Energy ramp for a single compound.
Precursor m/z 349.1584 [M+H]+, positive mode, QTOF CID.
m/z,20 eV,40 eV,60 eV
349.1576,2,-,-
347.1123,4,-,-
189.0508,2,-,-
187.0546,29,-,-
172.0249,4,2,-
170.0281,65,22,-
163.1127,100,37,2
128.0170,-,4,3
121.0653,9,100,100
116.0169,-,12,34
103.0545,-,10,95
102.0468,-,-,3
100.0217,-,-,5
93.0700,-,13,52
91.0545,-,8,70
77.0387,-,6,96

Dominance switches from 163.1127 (C11H15O+) to 121.0653 (C8H9O+) across the collision energy range.
1. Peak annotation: 170.0281 C7H8NO2S+; 163.1127 C11H15O+; 121.0653 C8H9O+; 116.0169 C4H6NOS+; 103.0545 C8H7+; 93.0700 C7H9+; 91.0545 C7H7+; 77.0387 C6H5+
2. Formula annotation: C18H24N2O3S
3. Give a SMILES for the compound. Cc1csc(=O)n1CCC(=O)NC(C)c1cccc(OC(C)C)c1
